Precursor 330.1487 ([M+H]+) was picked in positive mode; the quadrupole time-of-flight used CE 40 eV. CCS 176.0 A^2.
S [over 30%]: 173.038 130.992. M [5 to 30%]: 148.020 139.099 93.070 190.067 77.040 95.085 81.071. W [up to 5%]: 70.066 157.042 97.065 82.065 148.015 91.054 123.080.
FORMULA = C14H23N3O4S
GROUPS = alcohol; sulfonamide; imidazole
SMILES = CC(C)n1cnc(S(=O)(=O)NC2CC(O)C23CCOCC3)c1
